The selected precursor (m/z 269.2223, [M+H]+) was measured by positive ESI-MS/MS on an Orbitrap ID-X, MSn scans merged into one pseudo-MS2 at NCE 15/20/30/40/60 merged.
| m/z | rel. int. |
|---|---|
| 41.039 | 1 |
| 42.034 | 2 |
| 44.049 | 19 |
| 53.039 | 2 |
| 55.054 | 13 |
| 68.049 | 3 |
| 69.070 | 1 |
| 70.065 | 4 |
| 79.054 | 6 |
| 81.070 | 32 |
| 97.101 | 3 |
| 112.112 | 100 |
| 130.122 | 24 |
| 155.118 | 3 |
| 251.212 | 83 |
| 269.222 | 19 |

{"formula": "C15H28N2O2", "smiles": "C1(NC(=O)N(C)CC2(O)CCCC2)CCCCCC1"}
